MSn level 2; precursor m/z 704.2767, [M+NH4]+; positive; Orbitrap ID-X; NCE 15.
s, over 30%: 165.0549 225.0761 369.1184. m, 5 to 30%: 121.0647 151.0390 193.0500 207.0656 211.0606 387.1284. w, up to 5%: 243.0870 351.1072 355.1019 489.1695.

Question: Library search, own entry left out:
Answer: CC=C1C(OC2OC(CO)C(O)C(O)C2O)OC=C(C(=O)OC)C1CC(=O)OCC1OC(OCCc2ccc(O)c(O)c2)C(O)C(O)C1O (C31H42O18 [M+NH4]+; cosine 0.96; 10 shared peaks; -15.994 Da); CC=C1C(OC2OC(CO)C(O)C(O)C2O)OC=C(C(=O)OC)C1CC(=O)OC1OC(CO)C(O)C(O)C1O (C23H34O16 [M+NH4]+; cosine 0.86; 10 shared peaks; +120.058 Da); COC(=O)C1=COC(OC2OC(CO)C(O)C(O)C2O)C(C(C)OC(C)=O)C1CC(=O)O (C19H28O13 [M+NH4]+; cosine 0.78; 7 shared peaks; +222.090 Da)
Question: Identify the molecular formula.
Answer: C31H42O17
Question: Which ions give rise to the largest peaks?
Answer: 387.1284 C17H23O10+, 369.1184 C17H21O9+, 225.0761 C11H13O5+, 207.0656 C11H11O4+, 193.0500 C10H9O4+, 165.0549 C9H9O3+, 151.0390 C8H7O3+, 121.0647 C8H9O+
Question: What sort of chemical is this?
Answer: Lipids and lipid-like molecules / Saccharolipids
Question: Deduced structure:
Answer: CC=C1C(OC2OC(CO)C(O)C(O)C2O)OC=C(C(=O)OC)C1CC(=O)OCC1OC(OCCc2ccc(O)cc2)C(O)C(O)C1O
Question: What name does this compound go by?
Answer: Nuezhenide
Question: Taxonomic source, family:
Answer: Oleaceae
